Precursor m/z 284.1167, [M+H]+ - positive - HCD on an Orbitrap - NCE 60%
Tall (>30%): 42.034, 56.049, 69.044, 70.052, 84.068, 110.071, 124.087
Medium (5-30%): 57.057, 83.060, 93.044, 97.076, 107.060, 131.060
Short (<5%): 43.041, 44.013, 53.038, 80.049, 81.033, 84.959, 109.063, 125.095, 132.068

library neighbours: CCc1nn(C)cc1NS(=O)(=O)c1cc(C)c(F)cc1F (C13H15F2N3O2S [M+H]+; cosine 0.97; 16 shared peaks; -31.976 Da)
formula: C11H17N5O2S
rdbe: 6
smiles: CCc1nn(C)cc1NS(=O)(=O)c1c(C)cnn1C
name: N-(3-ethyl-1-methyl-1H-pyrazol-4-yl)-1,4-dimethyl-1H-pyrazole-5-sulfonamide
